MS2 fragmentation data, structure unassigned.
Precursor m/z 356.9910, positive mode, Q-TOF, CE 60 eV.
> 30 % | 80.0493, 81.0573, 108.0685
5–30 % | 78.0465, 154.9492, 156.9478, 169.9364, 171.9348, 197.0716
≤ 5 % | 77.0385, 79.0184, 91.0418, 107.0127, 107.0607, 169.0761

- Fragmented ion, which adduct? [M+H]+
- what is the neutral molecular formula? C13H13BrN2O3S
- Give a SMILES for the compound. COc1cc(S(=O)(=O)Nc2cccc(C)n2)ccc1Br
- What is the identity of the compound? 4-bromo-3-methoxy-N-(6-methylpyridin-2-yl)benzene-1-sulfonamide
